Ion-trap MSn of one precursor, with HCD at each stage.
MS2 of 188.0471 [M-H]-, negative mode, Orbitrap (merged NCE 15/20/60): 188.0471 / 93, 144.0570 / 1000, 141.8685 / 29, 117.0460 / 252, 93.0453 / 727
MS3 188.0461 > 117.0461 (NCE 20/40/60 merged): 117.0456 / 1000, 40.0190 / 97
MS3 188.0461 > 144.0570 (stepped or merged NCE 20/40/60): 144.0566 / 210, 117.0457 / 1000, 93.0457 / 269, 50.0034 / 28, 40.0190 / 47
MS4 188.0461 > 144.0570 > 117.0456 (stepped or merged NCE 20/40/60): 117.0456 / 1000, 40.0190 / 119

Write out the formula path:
C9H6N3O2- -(CO2)-> C8H6N3- -(CHN)-> C7H5N2-
Question: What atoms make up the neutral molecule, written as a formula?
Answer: C9H7N3O2
Question: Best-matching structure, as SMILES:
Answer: c1cnccc1-n1cc(C(=O)O)cn1
